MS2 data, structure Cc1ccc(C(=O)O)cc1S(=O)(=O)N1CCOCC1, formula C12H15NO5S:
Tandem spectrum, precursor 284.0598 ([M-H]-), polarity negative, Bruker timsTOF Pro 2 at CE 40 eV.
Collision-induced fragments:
150.023 999 C4H8NO3S-
64.971 134 HO2S-
63.963 122 O2S-
